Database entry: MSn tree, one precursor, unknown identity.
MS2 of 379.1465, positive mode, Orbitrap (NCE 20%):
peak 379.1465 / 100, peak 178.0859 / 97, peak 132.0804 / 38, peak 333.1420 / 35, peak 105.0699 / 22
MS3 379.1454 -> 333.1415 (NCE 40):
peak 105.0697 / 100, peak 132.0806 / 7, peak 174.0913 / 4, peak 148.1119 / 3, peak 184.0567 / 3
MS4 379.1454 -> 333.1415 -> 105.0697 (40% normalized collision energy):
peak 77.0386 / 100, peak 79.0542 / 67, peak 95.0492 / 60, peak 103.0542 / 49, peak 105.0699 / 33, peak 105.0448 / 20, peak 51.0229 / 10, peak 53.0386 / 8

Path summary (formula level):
C19H21F2N2O4+ -(CH2O2)-> C18H19F2N2O2+ -(C10H10F2N2O2)-> C8H9+
ADDUCT	[M+H]+
FORMULA	C19H20F2N2O4
SMILES	O=C(CC(NCCc1ccccc1)C(=O)O)Nc1ccc(OC(F)F)cc1
